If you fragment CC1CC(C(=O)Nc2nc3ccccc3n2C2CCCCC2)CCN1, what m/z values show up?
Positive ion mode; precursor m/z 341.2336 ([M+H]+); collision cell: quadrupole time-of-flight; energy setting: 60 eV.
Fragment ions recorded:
92.0500: 90; 93.0570: 66; 98.0975: 52; 108.0812: 32; 126.0925: 106; 134.0721: 999
